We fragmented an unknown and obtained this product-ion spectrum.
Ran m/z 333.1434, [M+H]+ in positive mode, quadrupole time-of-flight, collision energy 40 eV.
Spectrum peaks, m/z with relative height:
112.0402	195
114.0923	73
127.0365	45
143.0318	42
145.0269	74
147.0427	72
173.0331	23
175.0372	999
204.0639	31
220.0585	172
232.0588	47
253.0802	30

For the [M+H]+ case the neutral comes to 333.1434 - 1.0073 = 332.1361 Da.
Taking C15H19F3N2O3 from the 61 candidates at 10 ppm (+4.1 ppm error, RDBE 6).
Explaining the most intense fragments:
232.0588 C10H9F3NO2+, loss of C5H11NO
220.0585 C9H9F3NO2+, loss of C6H11NO
204.0639 C9H9F3NO+, loss of C6H11NO2
175.0372 C8H6F3O+, loss of C7H14N2O2
147.0427 C7H6F3+, loss of C8H14N2O3
145.0269 C7H4F3+, loss of C8H16N2O3
114.0923 C6H12NO+, loss of C9H8F3NO2
Fragment-to-structure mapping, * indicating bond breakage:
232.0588 *CNC(=O)COc1ccc(C(F)(F)F)cc1
220.0585 *NC(=O)COc1ccc(C(F)(F)F)cc1
175.0372 *COc1ccc(C(F)(F)F)cc1
147.0427 *c1ccc(C(F)(F)F)cc1
These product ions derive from CC(C)NC(=O)CCNC(=O)COc1ccc(C(F)(F)F)cc1, molecular formula C15H19F3N2O3.
